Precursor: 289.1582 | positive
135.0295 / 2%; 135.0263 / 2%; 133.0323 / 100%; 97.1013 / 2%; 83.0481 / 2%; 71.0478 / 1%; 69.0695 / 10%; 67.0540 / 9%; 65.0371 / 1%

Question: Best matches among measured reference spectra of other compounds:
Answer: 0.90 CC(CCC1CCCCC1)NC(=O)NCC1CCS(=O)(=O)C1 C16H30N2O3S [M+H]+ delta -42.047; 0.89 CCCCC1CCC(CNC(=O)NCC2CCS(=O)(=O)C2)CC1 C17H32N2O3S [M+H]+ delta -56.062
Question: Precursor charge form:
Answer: [M+H]+
Question: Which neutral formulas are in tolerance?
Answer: C13H24N2O3S (+0.6 ppm), C18H21FO2 (-5.7 ppm), C14H25O4P (+6.5 ppm); 20 CHNOPSFCl formulas within 10 ppm
Question: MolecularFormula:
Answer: C13H24N2O3S
Question: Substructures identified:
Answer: sulfone, urea
Question: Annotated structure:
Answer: CC1(CNC(=O)NCC2CCS(=O)(=O)C2)CCCC1
Question: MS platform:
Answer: Bruker timsTOF Pro 2
Question: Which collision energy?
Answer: 60 eV
Question: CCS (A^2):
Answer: 171.7
